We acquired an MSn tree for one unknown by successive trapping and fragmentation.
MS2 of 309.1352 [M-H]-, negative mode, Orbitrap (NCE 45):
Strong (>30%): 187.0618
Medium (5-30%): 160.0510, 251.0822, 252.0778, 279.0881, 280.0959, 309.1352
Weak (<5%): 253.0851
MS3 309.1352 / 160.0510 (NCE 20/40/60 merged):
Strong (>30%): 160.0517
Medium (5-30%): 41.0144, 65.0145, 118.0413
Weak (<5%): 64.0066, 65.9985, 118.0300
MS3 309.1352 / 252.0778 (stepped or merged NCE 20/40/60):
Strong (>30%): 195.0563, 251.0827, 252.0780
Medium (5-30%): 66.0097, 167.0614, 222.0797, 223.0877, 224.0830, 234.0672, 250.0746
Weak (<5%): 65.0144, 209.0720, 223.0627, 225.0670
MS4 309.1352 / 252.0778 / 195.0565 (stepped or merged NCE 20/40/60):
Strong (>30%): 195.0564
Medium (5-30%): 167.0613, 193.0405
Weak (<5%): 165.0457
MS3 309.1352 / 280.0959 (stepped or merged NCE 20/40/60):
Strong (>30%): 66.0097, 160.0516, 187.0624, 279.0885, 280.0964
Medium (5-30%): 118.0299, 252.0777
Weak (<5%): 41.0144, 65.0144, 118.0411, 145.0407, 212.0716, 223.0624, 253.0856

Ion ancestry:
C17H17N4O2-, minus C9H11NO gives C8H6N3O-
C17H17N4O2-, minus C3H7N gives C14H10N3O2-, minus C2H3NO gives C12H7N2O-
C17H17N4O2-, minus C2H5 gives C15H12N4O2-
formula: C17H18N4O2
name: 9-(4-ethoxyphenyl)-5,6,7,9-tetrahydro[1,2,4]triazolo[5,1-b]quinazolin-8(4H)-one
smiles: CCOc1ccc(C2C3=C(CCCC3=O)Nc3ncnn32)cc1
